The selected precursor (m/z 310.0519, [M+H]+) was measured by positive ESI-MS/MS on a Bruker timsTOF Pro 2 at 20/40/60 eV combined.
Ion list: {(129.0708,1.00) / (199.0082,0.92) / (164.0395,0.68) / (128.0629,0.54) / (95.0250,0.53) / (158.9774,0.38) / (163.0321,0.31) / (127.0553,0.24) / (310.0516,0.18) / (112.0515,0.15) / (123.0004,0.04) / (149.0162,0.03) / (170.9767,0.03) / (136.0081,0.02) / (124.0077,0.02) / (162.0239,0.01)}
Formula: C14H13Cl2N3O
Smiles: O=C(NC1CC(c2ccc(Cl)c(Cl)c2)C1)c1cc[nH]n1
